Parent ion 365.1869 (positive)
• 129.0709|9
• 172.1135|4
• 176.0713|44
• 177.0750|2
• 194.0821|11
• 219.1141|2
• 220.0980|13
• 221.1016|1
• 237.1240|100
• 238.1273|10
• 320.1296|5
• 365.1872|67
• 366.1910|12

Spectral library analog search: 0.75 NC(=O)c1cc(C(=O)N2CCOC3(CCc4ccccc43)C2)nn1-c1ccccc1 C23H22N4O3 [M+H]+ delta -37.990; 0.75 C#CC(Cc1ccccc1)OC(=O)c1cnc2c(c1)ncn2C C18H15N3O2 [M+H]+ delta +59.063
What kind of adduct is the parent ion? [M+H]+
Exact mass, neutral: 364.1787
Possible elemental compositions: C12H25FN8O2S (-2.5 ppm), C22H24N2O3 (+2.6 ppm), C14H28N4O5S (+4.3 ppm), C20H23F3N2O (+9.3 ppm); 59 CHNOPSFCl formulas within 10 ppm
Identify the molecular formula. C22H24N2O3
Substructures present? amide; benzene ring; morpholine
Can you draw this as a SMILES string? CN(C)C(=O)c1cccc(C(=O)N2CCOC3(CCc4ccccc43)C2)c1
Instrument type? Bruker timsTOF Pro 2
CE: 20 eV
CCS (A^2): 186.7
